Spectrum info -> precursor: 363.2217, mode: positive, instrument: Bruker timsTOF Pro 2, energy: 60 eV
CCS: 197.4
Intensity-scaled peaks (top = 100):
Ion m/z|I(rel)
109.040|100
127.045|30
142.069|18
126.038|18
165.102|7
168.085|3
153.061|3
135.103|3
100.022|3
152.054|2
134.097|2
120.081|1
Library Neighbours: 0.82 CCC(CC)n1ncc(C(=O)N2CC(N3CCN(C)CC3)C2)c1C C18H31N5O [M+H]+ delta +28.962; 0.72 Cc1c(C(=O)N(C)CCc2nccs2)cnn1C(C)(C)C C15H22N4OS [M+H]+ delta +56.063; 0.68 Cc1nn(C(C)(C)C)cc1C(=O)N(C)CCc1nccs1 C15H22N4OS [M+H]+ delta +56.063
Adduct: [M+H]+
Candidate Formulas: C13H29F3N4O4 (+0.9 ppm), C19H30N4OS (+1.1 ppm), C21H28F2N2O (-7.0 ppm); 34 CHNOPSFCl formulas within 10 ppm
Formula: C19H30N4OS
Fragments: 142.069 C7H12NS+; 127.045 C6H9NS+; 109.040 C5H5N2O+
Smiles: c1(C)cc(C(=O)N(C)C(C)c2sc(C(C)C)nc2C)nn1C(C)CC
Name: 1-(butan-2-yl)-N,5-dimethyl-N-{1-[4-methyl-2-(propan-2-yl)-1,3-thiazol-5-yl]ethyl}-1H-pyrazole-3-carboxamide
